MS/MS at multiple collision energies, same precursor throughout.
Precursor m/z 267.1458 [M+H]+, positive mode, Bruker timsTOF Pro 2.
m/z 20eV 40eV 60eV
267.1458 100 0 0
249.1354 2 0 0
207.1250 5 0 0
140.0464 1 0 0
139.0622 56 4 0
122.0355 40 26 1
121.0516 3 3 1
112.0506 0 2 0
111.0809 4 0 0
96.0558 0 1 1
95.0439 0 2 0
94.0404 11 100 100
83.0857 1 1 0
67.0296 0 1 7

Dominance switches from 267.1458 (C12H19N4O3+) to 94.0404 (C4H4N3+) across the collision energy range.
1. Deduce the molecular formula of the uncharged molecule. C12H18N4O3
2. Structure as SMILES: n1ccnc(C(=O)NC(CC)(CC)CC(=O)O)c1N
3. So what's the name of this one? 3-[(3-aminopyrazin-2-yl)formamido]-3-ethylpentanoic acid
